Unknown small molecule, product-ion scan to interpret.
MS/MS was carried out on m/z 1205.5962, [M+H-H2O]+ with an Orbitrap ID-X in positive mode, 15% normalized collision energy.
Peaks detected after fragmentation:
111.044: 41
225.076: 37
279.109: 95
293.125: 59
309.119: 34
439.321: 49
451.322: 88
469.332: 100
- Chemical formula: C58H94O27
- Give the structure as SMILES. CC12CCC3(C(=O)OC4OCC(O)C(O)C4OC4OC(C)C(OC5OCC(O)C(OC6OC(C)C(O)C(O)C6O)C5O)C(O)C4O)CCC(C)(C)CC3C1=CCC1C3(C)CC(O)C(OC4OC(CO)C(O)C(O)C4O)C(C)(CO)C3C(O)CC12C
- Identified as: Mi-saponin A
- List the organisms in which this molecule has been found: Madhuca longifolia, Mimusops elengi and 2 more
